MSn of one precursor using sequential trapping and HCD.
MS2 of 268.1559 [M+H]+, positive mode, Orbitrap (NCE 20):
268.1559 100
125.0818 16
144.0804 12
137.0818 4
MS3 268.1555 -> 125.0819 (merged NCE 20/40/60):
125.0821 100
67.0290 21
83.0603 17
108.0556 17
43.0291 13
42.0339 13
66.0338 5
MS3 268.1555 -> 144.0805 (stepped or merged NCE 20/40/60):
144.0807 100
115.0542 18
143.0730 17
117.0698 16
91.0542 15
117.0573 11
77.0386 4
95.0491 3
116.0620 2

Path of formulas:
C15H18N5+ -(C10H9N)-> C5H9N4+
C15H18N5+ -(C5H8N4)-> C10H10N+
- Provide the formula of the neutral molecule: C15H17N5
- Suggested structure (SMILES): Cc1cc(N)nc(NCCc2c[nH]c3ccccc23)n1
